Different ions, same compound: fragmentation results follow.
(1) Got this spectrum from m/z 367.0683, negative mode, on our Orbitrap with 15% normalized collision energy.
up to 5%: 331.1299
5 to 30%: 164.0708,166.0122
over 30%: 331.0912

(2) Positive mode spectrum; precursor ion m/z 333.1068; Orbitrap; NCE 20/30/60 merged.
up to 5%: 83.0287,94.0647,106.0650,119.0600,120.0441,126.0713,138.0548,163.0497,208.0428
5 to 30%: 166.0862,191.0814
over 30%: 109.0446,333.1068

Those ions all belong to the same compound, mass 332.0989 from 367.0683 as [M+Cl]-; 332.0995 from 333.1068 as [M+H]+.
Q: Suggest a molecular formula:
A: C17H17FN2O2S
Q: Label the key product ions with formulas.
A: from the [M+H]+ precursor, 166.0862 C9H12NO2+; 138.0548 C7H8NO2+; 109.0446 C7H6F+
Q: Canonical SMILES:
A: CCOC(=O)c1ccc(NC(=S)NCc2ccc(F)cc2)cc1
Q: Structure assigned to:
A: ethyl 4-({[(4-fluorobenzyl)amino]carbothioyl}amino)benzoate
